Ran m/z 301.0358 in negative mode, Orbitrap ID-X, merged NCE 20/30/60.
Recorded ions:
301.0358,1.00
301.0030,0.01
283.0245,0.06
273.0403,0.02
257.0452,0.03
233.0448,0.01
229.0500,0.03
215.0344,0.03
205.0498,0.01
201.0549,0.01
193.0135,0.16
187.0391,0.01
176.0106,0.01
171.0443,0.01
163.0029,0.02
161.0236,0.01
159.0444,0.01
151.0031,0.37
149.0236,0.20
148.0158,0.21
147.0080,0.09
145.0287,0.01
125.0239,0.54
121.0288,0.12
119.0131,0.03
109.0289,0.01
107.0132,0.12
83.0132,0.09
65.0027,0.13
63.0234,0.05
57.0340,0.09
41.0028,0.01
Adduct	[M-H]-
Formula	C15H10O7
Groups	phenol, benzene ring
Name	Viscidulin I
Smiles	O=c1c(O)c(-c2c(O)cccc2O)oc2cc(O)cc(O)c12
